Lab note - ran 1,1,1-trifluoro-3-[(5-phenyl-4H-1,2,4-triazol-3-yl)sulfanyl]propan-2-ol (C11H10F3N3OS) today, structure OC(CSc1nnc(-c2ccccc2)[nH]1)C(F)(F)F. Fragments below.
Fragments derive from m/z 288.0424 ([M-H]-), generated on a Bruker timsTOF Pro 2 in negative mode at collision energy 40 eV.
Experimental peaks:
s [> 30 %]:
176.029 [C8H6N3S-]
m [5–30 %]:
144.056 [C8H6N3-] 147.014 175.020
w [≤ 5 %]:
148.022 190.044 [C9H8N3S-] 270.033 [C11H7F3N3S-]
Collision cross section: 157.1
